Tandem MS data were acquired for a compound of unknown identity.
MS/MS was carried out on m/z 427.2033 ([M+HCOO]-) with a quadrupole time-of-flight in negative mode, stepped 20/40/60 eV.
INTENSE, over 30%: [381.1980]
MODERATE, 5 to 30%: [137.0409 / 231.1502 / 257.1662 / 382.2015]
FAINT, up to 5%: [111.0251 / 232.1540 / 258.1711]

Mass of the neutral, [M+HCOO]- basis: 427.2033 - 44.9982 = 382.2051 Da
Taking C23H27FN2O2 from the 54 candidates at 10 ppm (-1.5 ppm error, RDBE 11).
Given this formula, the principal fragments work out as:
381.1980 C23H26FN2O2-, loss of formic acid from the adduct (CH2O2)
257.1662 C16H21N2O-, loss of C8H7FO3
231.1502 C14H19N2O-, loss of C10H9FO3
137.0409 C8H6FO-, loss of C16H22N2O3
Here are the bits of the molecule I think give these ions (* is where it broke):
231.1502 *NC(=O)C1(C)CCN(Cc2ccccc2)CC1
137.0409 *COc1ccc(F)cc1C*
So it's CC1(C(=O)NC2COc3ccc(F)cc3C2)CCN(Cc2ccccc2)CC1, which fits C23H27FN2O2.
